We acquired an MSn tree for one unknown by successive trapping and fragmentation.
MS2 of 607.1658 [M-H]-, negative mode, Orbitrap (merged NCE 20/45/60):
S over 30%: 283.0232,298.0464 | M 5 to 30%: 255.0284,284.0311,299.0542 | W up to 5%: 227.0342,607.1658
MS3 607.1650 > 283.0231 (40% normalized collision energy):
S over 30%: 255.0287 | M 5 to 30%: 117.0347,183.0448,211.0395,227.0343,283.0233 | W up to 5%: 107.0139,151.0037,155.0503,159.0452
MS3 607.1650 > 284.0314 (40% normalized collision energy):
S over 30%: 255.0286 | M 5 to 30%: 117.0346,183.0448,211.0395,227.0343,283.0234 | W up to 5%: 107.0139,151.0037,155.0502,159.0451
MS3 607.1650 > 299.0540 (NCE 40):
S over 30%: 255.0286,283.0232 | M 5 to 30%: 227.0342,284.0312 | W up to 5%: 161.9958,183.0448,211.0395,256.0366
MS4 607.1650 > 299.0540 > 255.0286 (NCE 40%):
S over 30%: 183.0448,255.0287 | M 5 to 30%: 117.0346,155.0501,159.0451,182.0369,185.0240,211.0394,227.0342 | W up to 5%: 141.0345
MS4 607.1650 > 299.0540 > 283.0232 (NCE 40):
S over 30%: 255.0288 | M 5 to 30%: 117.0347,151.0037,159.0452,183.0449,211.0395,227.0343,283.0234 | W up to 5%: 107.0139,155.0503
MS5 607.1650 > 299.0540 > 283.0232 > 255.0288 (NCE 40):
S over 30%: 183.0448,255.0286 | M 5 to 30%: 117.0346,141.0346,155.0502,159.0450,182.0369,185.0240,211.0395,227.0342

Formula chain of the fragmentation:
C28H31O15- -(C13H24O9)-> C15H7O6-
C28H31O15- -(C13H23O9)-> C15H8O6-
C28H31O15- -(C12H20O9)-> C16H11O6- -(C2H4O)-> C14H7O5-
C28H31O15- -(C12H20O9)-> C16H11O6- -(CH4)-> C15H7O6- -(CO)-> C14H7O5-
{"formula": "C28H32O15", "class": "Flavonoid glycosides", "smiles": "OC1C(O)C(C)OC(Oc2cc(O)c3c(=O)c(OC4OC(CO)C(O)C(O)C4O)c(-c4ccc(OC)cc4)oc3c2)C1O"}
